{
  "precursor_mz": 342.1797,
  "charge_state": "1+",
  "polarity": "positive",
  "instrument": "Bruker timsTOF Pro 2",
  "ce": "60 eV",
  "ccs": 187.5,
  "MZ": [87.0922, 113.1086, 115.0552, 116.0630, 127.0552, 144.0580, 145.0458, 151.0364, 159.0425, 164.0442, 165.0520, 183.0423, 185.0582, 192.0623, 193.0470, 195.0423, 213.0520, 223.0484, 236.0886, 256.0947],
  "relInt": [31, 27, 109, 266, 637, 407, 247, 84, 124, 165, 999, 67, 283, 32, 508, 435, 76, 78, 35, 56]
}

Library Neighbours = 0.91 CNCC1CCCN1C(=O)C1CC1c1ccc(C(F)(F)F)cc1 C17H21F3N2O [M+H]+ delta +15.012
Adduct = [M+H]+
Neutral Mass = 341.1715
Formula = C17H22F3N3O
Precursor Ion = C17H23F3N3O+
Fragments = 213.0520 C11H8F3O+, 195.0423 C11H6F3+, 193.0470 C11H7F2O+, 185.0582 C10H8F3+, 159.0425 C8H6F3+
Rdbe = 7
Smiles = O=C(NCCN1CCNCC1)C1CC1c1ccc(C(F)(F)F)cc1
